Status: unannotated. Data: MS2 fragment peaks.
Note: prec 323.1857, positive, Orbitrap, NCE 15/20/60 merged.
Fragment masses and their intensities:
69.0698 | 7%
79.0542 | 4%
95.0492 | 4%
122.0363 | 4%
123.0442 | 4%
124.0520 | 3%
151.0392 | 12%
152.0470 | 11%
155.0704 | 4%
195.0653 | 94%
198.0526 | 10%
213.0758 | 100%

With [M+H]+ as the ion type, we get M = 323.1857 - 1.0073 = 322.1784.
How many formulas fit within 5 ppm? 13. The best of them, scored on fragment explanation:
C14H22F4N4 +1.1 ppm, 43%
C18H26O5 +1.2 ppm, 100%
C12H19FN10 +1.9 ppm, 43%
C16H28F2O2S +1.9 ppm, 97%
C12H27N4O4P +4.4 ppm, 13%
The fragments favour C18H26O5 (+1.2 ppm; RDBE 6).
Key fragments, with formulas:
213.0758 C10H13O5+, loss of C8H14
198.0526 C9H10O5+, loss of C9H17
195.0653 C10H11O4+, loss of C8H16O
152.0470 C8H8O3+, loss of C10H19O2
151.0392 C8H7O3+, loss of C10H20O2
Cleaved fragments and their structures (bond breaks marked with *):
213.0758 *OC(=O)c1cc(OC)c(OC)cc1OC
195.0653 *C(=O)c1cc(OC)c(OC)cc1OC
Conclusion: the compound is COc1cc(OC)c(C(=O)OC2CC(C)CC(C)C2)cc1OC, formula C18H26O5.
